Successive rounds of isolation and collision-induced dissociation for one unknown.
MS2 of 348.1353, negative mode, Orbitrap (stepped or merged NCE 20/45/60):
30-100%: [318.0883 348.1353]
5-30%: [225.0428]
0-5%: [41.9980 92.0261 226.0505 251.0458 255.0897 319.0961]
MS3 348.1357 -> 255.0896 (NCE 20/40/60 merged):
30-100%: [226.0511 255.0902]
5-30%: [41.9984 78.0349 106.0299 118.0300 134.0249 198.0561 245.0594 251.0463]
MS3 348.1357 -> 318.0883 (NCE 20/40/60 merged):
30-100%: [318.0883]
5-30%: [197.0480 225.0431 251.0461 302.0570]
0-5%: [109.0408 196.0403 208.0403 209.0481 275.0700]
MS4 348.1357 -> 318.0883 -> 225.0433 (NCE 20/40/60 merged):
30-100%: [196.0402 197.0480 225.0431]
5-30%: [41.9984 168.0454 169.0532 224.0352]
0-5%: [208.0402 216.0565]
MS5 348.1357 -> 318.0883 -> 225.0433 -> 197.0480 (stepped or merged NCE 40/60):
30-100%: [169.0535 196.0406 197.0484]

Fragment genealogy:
C20H18N3O3- -(C5H5N2)-> C15H13NO3-
C20H18N3O3- -(C2H6)-> C18H12N3O3- -(C5H5N2)-> C13H7NO3- -(CO)-> C12H7NO2-
adduct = [M-H]-
formula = C20H19N3O3
smiles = CCOc1ccc(C(=O)Nc2ccc(Oc3ccc(C)nn3)cc2)cc1
